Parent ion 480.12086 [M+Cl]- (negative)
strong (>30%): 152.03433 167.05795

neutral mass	445.1517
candidate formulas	C13H25ClF5N5O4 (-0.1 ppm), C21H24ClN5O4 (-0.5 ppm), C13H28ClN7O6S (+1.0 ppm), C19H28FN3O4S2 (+2.1 ppm), C14H30Cl2N7O3P (-2.3 ppm); 100 CHNOPSFCl formulas within 5 ppm
formula	C21H24ClN5O4
name	1-{6-CHLORO-[1,2,4]TRIAZOLO[4,3-A]PYRIDIN-3-YL}-N-(3,4,5-TRIMETHOXYPHENYL)PIPERIDINE-3-CARBOXAMIDE
smiles	n12cc(Cl)ccc1nnc2N1CCCC(C(=O)Nc2cc(OC)c(OC)c(OC)c2)C1
instrument	Orbitrap ID-X
collision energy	NCE 60
